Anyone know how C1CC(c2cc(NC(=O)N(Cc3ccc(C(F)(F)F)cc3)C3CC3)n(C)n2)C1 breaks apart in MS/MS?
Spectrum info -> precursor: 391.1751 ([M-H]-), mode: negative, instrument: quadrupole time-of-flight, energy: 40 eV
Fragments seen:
145.0274 18 C7H4F3-
148.0510 7 C7H6N3O-
150.1037 9 C8H12N3-
159.0433 9 C8H6F3-
167.0676 12
174.0730 9 C11H9FN-
194.0791 100 C11H10F2N-
214.0856 7 C11H11F3N-
